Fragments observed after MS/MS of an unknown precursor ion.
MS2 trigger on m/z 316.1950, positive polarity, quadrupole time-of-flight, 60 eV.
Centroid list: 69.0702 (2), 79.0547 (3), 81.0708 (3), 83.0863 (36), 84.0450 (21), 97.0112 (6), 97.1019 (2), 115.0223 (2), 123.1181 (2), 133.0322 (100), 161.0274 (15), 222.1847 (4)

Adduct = [M+H]+
Neutral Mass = 315.1868
Fragments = 161.0274 C6H9O3S+, 133.0322 C5H9O2S+, 97.0112 C5H5S+, 84.0450 C4H6NO+, 83.0863 C6H11+
Formula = C16H29NO3S
Smiles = CC1(C)CC(NC(=O)CC2CCS(=O)(=O)C2)CC(C)(C)C1
